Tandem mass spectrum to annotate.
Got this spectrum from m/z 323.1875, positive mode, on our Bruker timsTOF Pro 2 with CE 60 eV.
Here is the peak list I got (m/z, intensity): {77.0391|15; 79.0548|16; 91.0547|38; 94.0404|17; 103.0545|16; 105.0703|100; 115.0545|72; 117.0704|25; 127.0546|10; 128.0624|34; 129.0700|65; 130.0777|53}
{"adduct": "[M+H]+", "neutral_mass": "322.1794", "formula": "C19H22N4O", "rdbe": "11", "smiles": "c1(C)ccccc1C1CC(N(C(=O)c2nccnc2N)C2CC2)C1"}
